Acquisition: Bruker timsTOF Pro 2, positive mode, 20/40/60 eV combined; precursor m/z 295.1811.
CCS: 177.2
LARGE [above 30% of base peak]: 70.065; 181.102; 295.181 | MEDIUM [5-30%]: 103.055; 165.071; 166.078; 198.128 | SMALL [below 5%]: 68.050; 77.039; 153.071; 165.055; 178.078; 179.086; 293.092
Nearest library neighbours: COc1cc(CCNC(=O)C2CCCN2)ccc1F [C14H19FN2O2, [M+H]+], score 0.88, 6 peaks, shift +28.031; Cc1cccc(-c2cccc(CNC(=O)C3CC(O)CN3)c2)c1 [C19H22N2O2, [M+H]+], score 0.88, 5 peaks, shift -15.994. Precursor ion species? [M+H]+. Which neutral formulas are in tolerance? C11H24ClFN6 (+1.1 ppm), C19H22N2O (+2.1 ppm), C9H20F2N8O (+3.4 ppm), C9H23FN8S (-4.1 ppm), C12H19FN8 (+7.3 ppm); 15 CHNOPSFCl formulas within 10 ppm. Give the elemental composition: C19H22N2O. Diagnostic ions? 77.039 = phenyl; 70.065 = pyrrolinium (proline/pyrrolidine immonium). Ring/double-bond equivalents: 10. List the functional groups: amide, secondary amine, benzene ring, pyrrolidine. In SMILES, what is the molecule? C(CNC(=O)C1CCCN1)(c1ccccc1)c1ccccc1.
